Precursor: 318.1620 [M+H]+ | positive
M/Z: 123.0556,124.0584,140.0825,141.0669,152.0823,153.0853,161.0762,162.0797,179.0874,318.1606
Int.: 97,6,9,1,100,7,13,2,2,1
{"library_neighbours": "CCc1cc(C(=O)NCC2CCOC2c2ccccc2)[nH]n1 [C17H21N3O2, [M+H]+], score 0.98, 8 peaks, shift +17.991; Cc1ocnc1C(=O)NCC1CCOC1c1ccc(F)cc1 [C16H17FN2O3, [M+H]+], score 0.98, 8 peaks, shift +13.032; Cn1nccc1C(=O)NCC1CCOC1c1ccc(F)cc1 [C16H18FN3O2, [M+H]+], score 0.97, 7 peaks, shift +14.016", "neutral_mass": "317.1540", "formula": "C17H20FN3O2", "smiles": "CCc1cc(C(=O)NCC2CCOC2c2ccc(F)cc2)[nH]n1", "instrument": "Bruker timsTOF Pro 2", "collision_energy": "20 eV", "ccs": "177.3"}
